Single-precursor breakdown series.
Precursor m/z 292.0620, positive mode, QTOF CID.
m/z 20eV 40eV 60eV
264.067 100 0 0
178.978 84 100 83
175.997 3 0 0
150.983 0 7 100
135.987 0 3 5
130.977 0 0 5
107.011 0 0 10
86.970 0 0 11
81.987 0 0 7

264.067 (C11H13F3NOS+) rules the low-energy spectrum, and 150.983 (C5H2F3S+) rules the high-energy one.
ADDUCT: [M+H-NH3]+
FRAGMENTS: 264.067 C11H13F3NOS+, 178.978 C6H2F3OS+, 150.983 C5H2F3S+
FORMULA: C12H15F3N2O2S
SMILES: CC(C)(C)C(NC(=O)c1cscc1C(F)(F)F)C(N)=O
